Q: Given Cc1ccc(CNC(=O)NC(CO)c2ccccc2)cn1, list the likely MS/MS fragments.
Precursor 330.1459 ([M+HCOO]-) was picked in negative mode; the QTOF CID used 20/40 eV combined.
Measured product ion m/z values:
m/z 77.039 | 0.05 <C6H5-> / 92.050 | 0.10 <C6H6N-> / 132.046 | 0.10 <C8H6NO-> / 147.056 | 0.16 <C8H7N2O-> / 254.130 | 1.00 <C15H16N3O-> / 255.126 | 0.04 / 266.130 | 0.11 <C16H16N3O->
Ion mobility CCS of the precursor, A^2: 183.7
